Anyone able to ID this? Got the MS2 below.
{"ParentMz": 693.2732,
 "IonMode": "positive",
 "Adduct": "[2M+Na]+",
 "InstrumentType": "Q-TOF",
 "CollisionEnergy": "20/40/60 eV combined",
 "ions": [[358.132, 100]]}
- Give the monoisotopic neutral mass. 335.1416
- What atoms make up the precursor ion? C30H42N10NaO4S2+
- Anyone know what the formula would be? C15H21N5O2S
- Ring/double-bond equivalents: 8
- Functional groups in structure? amide; methoxy; thioether; pyridine
- Tentative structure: COc1ccc(-n2cnnc2SC(C)C(=O)NC(C)(C)C)cn1
